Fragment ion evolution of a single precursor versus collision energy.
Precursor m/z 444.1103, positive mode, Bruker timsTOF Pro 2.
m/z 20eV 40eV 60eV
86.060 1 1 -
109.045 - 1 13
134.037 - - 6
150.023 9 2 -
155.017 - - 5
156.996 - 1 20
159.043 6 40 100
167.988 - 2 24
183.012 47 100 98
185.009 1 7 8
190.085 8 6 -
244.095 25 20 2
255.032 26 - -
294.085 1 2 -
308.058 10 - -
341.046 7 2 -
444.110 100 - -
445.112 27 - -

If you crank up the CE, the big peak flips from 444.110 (C20H21F3NO5S+) to 159.043 (C8H6F3+).
1. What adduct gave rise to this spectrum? [M+H]+
2. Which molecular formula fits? C20H20F3NO5S
3. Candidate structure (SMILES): c1cc2c(cc1S(=O)(=O)CCC(=O)N(C)Cc1ccc(C(F)(F)F)cc1)OCCO2
